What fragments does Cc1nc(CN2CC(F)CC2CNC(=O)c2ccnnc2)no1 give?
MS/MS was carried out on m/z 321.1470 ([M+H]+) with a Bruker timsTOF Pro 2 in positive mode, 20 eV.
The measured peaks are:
peak,m/z,intensidade
1,321.1472,23
2,237.1151,100
3,217.1094,3
4,184.0888,12
5,176.0828,6
6,114.0721,2
CCS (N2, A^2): 174.2
